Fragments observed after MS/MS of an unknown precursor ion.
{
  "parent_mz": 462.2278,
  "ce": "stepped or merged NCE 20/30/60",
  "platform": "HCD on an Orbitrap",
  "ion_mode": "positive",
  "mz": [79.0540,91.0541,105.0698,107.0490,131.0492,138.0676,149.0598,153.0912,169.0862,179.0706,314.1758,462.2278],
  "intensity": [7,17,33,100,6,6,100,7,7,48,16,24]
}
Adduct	[M+H]+
Neutral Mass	461.2202
Diagnostic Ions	91.0541 = benzyl/tropylium
Formula	C28H31NO5
Rdbe	14
Smiles	COc1cc(C(=O)N(CCCc2ccccc2)Cc2ccc(CC(=O)O)cc2)cc(OC)c1C
